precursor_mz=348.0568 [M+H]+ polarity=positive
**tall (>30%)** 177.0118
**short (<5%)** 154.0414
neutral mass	347.0495
candidate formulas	C16H14ClN3O2S (0.0 ppm), C8H16Cl2FN7OS (-0.8 ppm), C15H3F2N9 (+4.5 ppm), C20H11FNO2P (-4.7 ppm); 55 CHNOPSFCl formulas within 5 ppm
formula	C16H14ClN3O2S
fragments	177.0118 C8H5N2OS+; 154.0414 C8H9ClN+
smiles	O=C(NCC(O)c1cccc(Cl)c1)c1cn[nH]c1-c1ccsc1
instrument	Orbitrap ID-X
collision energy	30% (normalized)
